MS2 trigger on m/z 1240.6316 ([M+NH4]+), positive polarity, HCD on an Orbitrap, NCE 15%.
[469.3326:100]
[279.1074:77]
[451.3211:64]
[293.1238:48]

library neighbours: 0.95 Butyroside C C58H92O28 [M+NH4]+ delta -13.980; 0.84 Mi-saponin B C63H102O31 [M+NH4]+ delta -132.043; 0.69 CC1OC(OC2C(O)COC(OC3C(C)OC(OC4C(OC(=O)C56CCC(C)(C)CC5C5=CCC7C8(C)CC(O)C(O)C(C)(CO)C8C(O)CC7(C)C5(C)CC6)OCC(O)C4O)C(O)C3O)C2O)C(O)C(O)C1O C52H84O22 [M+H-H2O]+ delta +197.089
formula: C58H94O27
fragments: 293.1238 C12H21O8+, 279.1074 C11H19O8+
rdbe: 12
class: Terpene glycosides
smiles: CC1OC(OC2C(O)COC(OC3C(C)OC(OC4C(OC(=O)C56CCC(C)(C)CC5C5=CCC7C8(C)CC(O)C(OC9OC(CO)C(O)C(O)C9O)C(C)(CO)C8C(O)CC7(C)C5(C)CC6)OCC(O)C4O)C(O)C3O)C2O)C(O)C(O)C1O
name: Mi-saponin A
reported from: Madhuca longifolia, Mimusops elengi, Argania spinosa, among others
